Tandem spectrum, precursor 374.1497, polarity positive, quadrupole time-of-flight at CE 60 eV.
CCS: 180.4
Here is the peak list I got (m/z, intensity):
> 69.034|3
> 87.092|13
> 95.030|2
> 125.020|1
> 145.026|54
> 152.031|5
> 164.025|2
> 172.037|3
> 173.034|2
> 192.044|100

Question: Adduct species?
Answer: [M+H]+
Question: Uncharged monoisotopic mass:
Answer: 373.1413
Question: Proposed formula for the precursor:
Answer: C17H20F4N3O2+
Question: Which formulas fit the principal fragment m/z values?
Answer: 192.044 C8H6F4N+; 145.026 C7H4F3+; 87.092 C4H11N2+
Question: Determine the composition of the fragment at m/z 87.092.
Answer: C4H11N2+
Question: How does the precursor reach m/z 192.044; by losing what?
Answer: C9H14N2O2
Question: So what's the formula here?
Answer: C17H19F4N3O2
Question: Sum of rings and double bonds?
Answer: 8
Question: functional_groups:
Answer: amide; aniline nitrogen; benzene ring; piperazine; trifluoromethyl; aryl fluoride
Question: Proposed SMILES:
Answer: O=C(CNc1cc(C(F)(F)F)ccc1F)N1CCN(C(=O)C2CC2)CC1
